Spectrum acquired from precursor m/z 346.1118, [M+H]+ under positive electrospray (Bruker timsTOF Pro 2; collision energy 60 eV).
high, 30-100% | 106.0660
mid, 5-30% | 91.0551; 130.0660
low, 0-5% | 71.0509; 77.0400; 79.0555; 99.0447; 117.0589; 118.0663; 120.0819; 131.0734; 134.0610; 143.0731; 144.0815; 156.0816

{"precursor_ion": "C18H20NO4S+", "fragments": "130.0660 C9H8N+, 106.0660 C7H8N+, 91.0551 C7H7+", "diagnostic_ions": "91.0551 = benzyl/tropylium; 77.0400 = phenyl", "formula": "C18H19NO4S", "smiles": "O=C(Nc1ccccc1CS(=O)(=O)c1ccccc1)C1CCOC1"}
